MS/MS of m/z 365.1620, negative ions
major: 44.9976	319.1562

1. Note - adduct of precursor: [M+HCOO]-
2. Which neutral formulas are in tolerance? C19H20N4O (+0.3 ppm), C19H28S2 (+1.7 ppm), C16H29FOS2 (-1.8 ppm), C8H23ClF2N8O (-4.2 ppm), C18H24O5 (+4.4 ppm); 14 CHNOPSFCl formulas within 5 ppm
3. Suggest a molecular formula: C19H20N4O
4. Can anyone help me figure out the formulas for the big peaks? 319.1562 C19H19N4O-
5. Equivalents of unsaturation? 12
6. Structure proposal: O=C(NCCc1c[nH]c2ccccc12)c1ncnc2c1CCCC2
7. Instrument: Orbitrap ID-X
8. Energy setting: 15% (normalized)
